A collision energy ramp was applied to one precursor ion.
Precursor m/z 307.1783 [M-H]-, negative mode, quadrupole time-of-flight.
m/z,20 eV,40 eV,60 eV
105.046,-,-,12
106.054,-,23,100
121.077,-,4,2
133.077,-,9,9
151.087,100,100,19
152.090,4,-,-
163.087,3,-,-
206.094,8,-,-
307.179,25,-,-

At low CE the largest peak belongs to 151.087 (C8H11N2O-); by high CE, 106.054 (C6H6N2-) is largest.
Fragments: 151.087 C8H11N2O-; 106.054 C6H6N2-; 105.046 C6H5N2-
Formula: C15H24N4O3
Smiles: O=C(NCC1CCCOC1c1cn[nH]c1)N1CCCC1CO
Name: (2R)-2-(hydroxymethyl)-N-{[(2RS,3SR)-2-(1H-pyrazol-4-yl)oxan-3-yl]methyl}pyrrolidine-1-carboxamide
